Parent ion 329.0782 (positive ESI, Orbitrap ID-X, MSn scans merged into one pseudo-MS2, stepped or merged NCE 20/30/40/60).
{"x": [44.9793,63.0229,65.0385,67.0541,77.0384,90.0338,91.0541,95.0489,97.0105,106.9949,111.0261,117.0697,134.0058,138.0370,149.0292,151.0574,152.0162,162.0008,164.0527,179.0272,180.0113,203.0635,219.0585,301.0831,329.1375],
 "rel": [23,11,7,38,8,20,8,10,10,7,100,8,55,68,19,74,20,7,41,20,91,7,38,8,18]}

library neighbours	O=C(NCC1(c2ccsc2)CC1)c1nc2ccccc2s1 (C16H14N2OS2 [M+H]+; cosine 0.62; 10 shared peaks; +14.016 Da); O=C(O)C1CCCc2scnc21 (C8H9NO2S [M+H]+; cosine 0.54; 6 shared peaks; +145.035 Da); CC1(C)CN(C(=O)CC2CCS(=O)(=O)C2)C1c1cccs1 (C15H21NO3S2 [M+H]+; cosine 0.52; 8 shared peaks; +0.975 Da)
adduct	[M+H]+
neutral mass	328.0704
candidate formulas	C11H13ClF4N4O (-1.5 ppm), C17H16N2OS2 (+1.6 ppm), C7H14F5N4O3P (-4.4 ppm); 47 CHNOPSFCl formulas within 5 ppm
formula	C17H16N2OS2
fragments	219.0585 C11H11N2OS+, 179.0272 C8H7N2OS+, 164.0527 C9H10NS+, 151.0574 C9H11S+, 138.0370 C7H8NS+, 134.0058 C7H4NS+, 111.0261 C6H7S+, 67.0541 C5H7+
rdbe	11
smiles	O=C(c1nc2ccccc2s1)N(CCc1cccs1)C1CC1
